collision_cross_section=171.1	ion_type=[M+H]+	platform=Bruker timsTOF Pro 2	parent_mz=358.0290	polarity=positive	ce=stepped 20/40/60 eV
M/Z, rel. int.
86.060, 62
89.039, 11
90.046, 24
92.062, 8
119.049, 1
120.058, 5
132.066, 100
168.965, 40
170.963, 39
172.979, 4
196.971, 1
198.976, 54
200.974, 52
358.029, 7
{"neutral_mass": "357.0212", "precursor_ion": "C14H17BrNO5+", "fragments": "198.976 C8H8BrO+; 168.965 C7H6Br+; 132.066 C5H10NO3+; 90.046 C7H6+; 86.060 C4H8NO+", "formula": "C14H16BrNO5", "rdbe": "7", "groups": "carboxylic acid; amide; methoxy; benzene ring; morpholine; aryl bromide", "smiles": "COc1ccc(Br)cc1CC(=O)N1CCOCC1C(=O)O"}
